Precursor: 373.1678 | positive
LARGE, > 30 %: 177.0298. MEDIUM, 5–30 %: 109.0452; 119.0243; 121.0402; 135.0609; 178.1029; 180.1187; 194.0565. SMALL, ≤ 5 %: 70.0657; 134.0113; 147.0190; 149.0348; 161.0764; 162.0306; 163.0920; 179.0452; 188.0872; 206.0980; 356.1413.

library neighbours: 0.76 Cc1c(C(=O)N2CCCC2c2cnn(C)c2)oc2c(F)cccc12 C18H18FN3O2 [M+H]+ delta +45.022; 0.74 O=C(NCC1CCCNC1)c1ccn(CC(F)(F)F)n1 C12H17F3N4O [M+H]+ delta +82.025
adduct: [M+H]+
candidate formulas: C16H30F2O3S2 (+0.2 ppm), C19H21FN4O3 (+2.0 ppm), C18H25FO7 (+5.6 ppm), C14H30ClN2O5P (+6.5 ppm), C14H28O11 (-7.1 ppm); 82 CHNOPSFCl formulas within 10 ppm
formula: C19H21FN4O3
precursor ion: C19H22FN4O3+
fragments: 194.0565 C8H8N3O3+, 180.1187 C11H15FN+, 178.1029 C11H13FN+, 177.0298 C8H5N2O3+, 163.0920 C11H12F+, 135.0609 C9H8F+, 119.0243 C6H3N2O+, 109.0452 C7H6F+
diagnostic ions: 109.0452 = fluorobenzyl, 70.0657 = pyrrolinium (proline/pyrrolidine immonium)
rdbe: 11
smiles: COc1ncc(NC(=O)N2CCCC2Cc2cccc(F)c2)cc1C(N)=O
instrument: Bruker timsTOF Pro 2
collision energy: 40 eV
ccs: 186.6
